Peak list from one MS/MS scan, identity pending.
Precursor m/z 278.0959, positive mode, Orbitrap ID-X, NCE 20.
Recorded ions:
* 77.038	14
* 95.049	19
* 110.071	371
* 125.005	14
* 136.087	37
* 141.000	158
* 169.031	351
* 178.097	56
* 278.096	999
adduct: [M+H]+
neutral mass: 277.0885
precursor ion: C13H16N3O2S+
fragments: 169.031 C8H9O2S+, 141.000 C6H5O2S+, 136.087 C7H10N3+, 110.071 C5H8N3+
formula: C13H15N3O2S
rdbe: 8
groups: benzene ring
smiles: O=S(=O)(CCn1cc(C2CC2)nn1)c1ccccc1
